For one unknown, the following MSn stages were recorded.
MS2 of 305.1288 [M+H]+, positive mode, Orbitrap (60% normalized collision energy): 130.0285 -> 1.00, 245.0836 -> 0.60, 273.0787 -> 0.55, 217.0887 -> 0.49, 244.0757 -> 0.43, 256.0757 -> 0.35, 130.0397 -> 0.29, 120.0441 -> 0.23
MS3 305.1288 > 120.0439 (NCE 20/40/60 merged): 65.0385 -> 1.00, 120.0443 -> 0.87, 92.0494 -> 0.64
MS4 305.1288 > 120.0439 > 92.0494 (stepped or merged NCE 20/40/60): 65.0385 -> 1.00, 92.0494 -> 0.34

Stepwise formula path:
C19H17N2O2+ -(C12H11NO)-> C7H6NO+ -(CO)-> C6H6N+
Q: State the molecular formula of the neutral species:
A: C19H16N2O2
Q: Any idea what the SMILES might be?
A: c1cc(OC)c2ccccc2c1C=Nc1ccccc1C(N)=O
